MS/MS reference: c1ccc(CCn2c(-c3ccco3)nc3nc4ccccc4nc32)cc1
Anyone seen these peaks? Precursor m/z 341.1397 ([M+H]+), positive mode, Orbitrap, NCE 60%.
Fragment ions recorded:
{"mz": [105.070,237.077,79.054,103.054,209.082,95.049], "RelativeIntensity": [1000,252,140,101,63,44], "assignment": ["C8H9+","C13H9N4O+","C6H7+","C8H7+","C12H9N4+",""]}
